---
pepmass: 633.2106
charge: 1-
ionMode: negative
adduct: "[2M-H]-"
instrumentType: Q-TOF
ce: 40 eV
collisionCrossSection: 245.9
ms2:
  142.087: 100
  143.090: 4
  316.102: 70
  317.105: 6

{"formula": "C17H19NO3S", "rdbe": "9", "groups": "carboxylic acid, amide, benzene ring, piperidine, thiophene", "smiles": "CC1CCC(C(=O)O)CN1C(=O)Cc1csc2ccccc12"}
